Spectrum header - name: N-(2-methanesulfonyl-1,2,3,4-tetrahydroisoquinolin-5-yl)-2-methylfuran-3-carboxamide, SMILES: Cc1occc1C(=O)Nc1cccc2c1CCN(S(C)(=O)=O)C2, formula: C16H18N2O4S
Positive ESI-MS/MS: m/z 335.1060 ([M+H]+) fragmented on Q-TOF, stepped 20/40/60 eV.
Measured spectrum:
+++, over 30%:
109.0288 [C6H5O2+], 335.1078 [C16H19N2O4S+]
++, 5 to 30%:
130.0659 [C9H8N+], 158.0606 [C10H8NO+]
+, up to 5%:
128.0501 [C9H6N+], 132.0806 [C9H10N+], 145.0773 [C9H9N2+], 146.0605 [C9H8NO+], 237.1029 [C15H13N2O+], 253.0648 [C11H13N2O3S+], 255.1141 [C15H15N2O2+], 317.0964 [C16H17N2O3S+]
